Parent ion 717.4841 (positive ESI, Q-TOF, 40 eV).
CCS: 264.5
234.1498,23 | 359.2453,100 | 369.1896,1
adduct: [2M+H]+
neutral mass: 358.2369
formula: C20H30N4O2
precursor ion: C40H61N8O4+
smiles: CC(C)c1nnc(CN2CC(COc3ccccc3)OC(C)(C)C2)n1C
